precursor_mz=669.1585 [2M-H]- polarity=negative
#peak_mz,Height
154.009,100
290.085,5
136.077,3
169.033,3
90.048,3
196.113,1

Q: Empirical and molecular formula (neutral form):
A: C16H17NO5S
Q: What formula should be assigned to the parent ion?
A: C32H33N2O10S2-
Q: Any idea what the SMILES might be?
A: S(=O)(=O)(c1cccc(CC(=O)O)c1)N(C)c1ccccc1OC
Q: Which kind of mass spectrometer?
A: Bruker timsTOF Pro 2
Q: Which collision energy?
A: 60 eV
Q: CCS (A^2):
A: 244.1
